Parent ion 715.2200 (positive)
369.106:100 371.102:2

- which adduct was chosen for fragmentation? [2M+Na]+
- Give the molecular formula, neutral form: C18H19FN2O2S
- Parent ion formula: C36H38F2N4NaO4S2+
- Instrument: Bruker timsTOF Pro 2
- Energy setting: 60 eV
- CCS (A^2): 251.6
